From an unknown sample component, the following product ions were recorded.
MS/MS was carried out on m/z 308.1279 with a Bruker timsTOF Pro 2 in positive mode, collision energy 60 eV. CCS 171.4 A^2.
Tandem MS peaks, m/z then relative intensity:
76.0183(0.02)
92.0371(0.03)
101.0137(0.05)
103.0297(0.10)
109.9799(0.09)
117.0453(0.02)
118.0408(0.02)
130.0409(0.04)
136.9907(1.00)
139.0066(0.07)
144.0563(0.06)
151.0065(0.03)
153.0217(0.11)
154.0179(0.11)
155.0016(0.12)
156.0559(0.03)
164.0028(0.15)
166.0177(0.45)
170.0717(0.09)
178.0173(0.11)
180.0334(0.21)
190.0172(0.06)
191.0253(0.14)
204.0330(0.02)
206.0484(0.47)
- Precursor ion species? [M+H]+
- Anyone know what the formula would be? C14H18ClN5O
- What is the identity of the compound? 2-[4-(3-chloro-5-cyanopyridin-2-yl)-1,4-diazepan-1-yl]-N-methylacetamide
- Inferred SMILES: CNC(=O)CN1CCCN(c2ncc(C#N)cc2Cl)CC1
